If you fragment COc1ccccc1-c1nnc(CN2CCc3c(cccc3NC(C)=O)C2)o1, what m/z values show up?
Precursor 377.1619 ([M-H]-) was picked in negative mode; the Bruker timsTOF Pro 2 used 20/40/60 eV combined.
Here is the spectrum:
118.030 58
132.031 2
133.041 9
175.050 6
201.099 2
335.151 36
377.163 100
CCS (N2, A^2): 190.9
